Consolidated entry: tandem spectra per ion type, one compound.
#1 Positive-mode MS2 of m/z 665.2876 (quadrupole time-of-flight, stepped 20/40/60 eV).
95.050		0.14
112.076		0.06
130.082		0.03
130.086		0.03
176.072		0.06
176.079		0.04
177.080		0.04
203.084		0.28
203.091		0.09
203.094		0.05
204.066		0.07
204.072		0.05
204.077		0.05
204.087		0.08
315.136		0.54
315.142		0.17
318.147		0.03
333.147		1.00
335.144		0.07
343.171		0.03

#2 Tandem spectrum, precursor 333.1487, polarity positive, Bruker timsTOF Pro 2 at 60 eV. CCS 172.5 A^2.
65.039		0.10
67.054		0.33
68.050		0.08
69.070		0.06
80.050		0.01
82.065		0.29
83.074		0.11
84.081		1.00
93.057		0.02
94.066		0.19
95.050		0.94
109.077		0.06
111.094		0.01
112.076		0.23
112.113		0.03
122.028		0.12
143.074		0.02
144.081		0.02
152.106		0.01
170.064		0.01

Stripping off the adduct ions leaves 332.1402 from 665.2876 as [2M+H]+; 332.1414 from 333.1487 as [M+H]+.
Formula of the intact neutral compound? C14H24N2O5S. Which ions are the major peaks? from the [2M+H]+ precursor, 333.147 C14H25N2O5S+, 315.136 C14H23N2O4S+, 203.084 C8H15N2O2S+, 112.076 C6H10NO+, 95.050 C6H7O+. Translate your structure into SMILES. CCS(=O)(=O)N1CCC(C(=O)NC2CCCC2C(=O)O)CC1. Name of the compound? rac-(1R,2S)-2-[1-(ethanesulfonyl)piperidine-4-amido]cyclopentane-1-carboxylic acid.
